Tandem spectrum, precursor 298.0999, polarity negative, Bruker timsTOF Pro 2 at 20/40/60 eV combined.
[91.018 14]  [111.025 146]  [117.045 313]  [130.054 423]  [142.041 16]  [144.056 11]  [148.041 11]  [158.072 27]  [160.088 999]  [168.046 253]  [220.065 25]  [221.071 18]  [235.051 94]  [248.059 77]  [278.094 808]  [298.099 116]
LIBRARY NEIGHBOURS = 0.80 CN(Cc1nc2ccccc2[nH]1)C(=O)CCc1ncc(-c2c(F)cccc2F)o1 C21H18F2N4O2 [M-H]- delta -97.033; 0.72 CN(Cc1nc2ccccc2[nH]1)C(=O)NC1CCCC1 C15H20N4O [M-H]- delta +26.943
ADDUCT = [M-H]-
FORMULA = C16H14FN3O2
FRAGMENTS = 278.094 C16H12N3O2-; 248.059 C15H8N2O2-; 168.046 C8H7FNO2-; 160.088 C9H10N3-; 130.054 C8H6N2-; 117.045 C7H5N2-
NEUTRAL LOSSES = FH (hydrogen fluoride) to 278.094
SMILES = CN(Cc1nc2ccccc2[nH]1)C(=O)c1ccc(O)cc1F
